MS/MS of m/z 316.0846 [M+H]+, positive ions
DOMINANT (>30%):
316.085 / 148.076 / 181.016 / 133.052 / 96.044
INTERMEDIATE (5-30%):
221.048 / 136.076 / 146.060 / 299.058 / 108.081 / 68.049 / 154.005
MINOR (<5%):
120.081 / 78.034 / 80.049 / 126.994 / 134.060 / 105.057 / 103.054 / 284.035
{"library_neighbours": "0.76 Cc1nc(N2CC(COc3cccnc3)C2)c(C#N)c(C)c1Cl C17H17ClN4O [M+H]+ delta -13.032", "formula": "C16H14ClN3O2", "fragments": "221.048 C11H10ClN2O+; 181.016 C8H6ClN2O+; 148.076 C9H10NO+; 136.076 C8H10NO+; 96.044 C5H6NO+", "groups": "benzene ring, pyridine, aryl chloride", "smiles": "Clc1ccc2oc(N3CC(COc4cccnc4)C3)nc2c1", "name": "5-chloro-2-{3-[(pyridin-3-yloxy)methyl]azetidin-1-yl}-1,3-benzoxazole", "instrument": "Orbitrap ID-X", "collision_energy": "stepped or merged NCE 20/30/60"}
